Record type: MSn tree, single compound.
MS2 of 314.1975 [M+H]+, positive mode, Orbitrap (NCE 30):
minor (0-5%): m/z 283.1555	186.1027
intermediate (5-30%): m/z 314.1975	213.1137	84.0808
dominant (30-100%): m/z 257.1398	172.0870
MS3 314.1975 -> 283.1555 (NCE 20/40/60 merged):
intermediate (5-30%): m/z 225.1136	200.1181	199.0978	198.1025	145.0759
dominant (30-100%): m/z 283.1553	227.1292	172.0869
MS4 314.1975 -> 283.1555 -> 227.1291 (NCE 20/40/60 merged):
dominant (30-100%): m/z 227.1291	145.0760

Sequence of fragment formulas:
C17H24N5O+ -(CH5N)-> C16H19N4O+ -(C3H4O)-> C13H15N4+
formula	C17H23N5O
smiles	CN1CCN(c2nc3ccccc3nc2N2CCOCC2)CC1
